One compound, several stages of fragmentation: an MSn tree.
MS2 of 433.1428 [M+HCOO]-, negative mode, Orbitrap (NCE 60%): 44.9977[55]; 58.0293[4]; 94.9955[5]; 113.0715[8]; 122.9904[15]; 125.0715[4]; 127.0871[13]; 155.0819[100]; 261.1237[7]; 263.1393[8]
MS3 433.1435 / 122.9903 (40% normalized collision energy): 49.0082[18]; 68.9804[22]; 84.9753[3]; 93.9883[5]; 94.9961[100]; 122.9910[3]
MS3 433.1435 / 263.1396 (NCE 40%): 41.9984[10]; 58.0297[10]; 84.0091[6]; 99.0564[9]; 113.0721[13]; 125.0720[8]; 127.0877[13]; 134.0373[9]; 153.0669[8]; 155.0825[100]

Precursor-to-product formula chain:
C21H25N2O6S-, minus C15H22N2O5 gives C6H3OS-
C21H25N2O6S-, minus C7H6O3S gives C14H19N2O3-
Formula: C20H24N2O4S
Smiles: COc1ccc(C(O)CNC(=O)C2CCCN2C(=O)Cc2cccs2)cc1
